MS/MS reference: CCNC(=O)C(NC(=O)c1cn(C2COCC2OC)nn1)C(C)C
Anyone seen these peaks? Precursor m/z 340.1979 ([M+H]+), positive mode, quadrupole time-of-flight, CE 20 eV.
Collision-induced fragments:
267.146|100, 295.141|9, 239.140|4
CCS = 186.4
